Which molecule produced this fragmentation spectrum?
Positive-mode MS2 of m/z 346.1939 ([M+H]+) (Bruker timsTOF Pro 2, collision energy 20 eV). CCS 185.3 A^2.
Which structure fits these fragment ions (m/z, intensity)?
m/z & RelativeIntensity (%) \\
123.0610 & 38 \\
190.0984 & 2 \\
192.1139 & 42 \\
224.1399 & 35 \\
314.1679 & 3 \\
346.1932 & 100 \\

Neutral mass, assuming [M+H]+: 346.1939 - 1.0073 = 345.1866 Da.
Candidates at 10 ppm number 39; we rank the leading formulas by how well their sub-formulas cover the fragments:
C17H29FNO3P -0.8 ppm, 100%
C18H29ClFNO2 -1.3 ppm, 100%
C19H24FN3O2 +4.0 ppm, 100%
C12H21F2N9O +8.4 ppm, 100%
Equal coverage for C19H24FN3O2 and C12H21F2N9O in the MS/MS; the formula we report is C19H24FN3O2 (+4.0 ppm, RDBE 9).
What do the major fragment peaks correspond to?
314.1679 C18H21FN3O+, loss of methanol (CH4O)
224.1399 C11H18N3O2+, loss of C8H7F
123.0610 C8H8F+, loss of C11H17N3O2
Putative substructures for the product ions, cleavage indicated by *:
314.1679 *C1(c2nc(C3CC3)no2)CCN(C(C)c2ccccc2F)CC1
224.1399 *N1CCC(OC)(c2nc(C3CC3)no2)CC1
123.0610 *C(C)c1ccccc1F
Record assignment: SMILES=COC1(c2nc(C3CC3)no2)CCN(C(C)c2ccccc2F)CC1; formula=C19H24FN3O2
